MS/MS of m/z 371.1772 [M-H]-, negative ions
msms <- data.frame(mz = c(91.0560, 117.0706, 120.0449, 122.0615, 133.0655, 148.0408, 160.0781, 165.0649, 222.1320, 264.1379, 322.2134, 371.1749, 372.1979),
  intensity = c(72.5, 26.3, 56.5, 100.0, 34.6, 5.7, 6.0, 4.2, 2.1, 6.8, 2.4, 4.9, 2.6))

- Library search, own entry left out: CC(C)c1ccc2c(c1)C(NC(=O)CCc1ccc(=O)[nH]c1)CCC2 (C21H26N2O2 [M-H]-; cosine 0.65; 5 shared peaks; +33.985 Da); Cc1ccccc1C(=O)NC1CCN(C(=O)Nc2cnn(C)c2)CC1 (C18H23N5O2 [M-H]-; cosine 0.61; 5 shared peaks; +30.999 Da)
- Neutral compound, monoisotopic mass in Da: 372.1838
- Elemental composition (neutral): C24H24N2O2
- What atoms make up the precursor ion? C24H23N2O2-
- Best-matching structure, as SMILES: c1cc(CCC(=O)NC(c2ccccc2)C2CC2c2ccccc2)c[nH]c1=O
- Instrument: Bruker timsTOF Pro 2
- CE: 40 eV
- Collision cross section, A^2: 192.1
